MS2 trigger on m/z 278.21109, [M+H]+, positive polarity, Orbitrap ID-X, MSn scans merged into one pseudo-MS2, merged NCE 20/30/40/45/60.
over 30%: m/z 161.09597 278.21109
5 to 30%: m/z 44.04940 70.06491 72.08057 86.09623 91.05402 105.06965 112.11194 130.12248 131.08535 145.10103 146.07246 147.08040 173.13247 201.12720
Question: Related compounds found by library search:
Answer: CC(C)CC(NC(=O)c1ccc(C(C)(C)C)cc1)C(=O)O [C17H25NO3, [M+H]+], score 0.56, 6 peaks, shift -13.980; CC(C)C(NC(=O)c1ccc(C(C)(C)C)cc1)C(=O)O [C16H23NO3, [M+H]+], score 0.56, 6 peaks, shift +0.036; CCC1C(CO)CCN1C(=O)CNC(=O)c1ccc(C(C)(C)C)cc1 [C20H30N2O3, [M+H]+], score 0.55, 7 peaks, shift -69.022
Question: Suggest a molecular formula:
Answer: C17H27NO2
Question: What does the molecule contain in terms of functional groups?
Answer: alcohol, secondary amine, benzene ring
Question: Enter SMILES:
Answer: Cc1ccc(OCC(O)C(C)NC(C)C)c2c1CCC2
Question: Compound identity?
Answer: Zenidolol
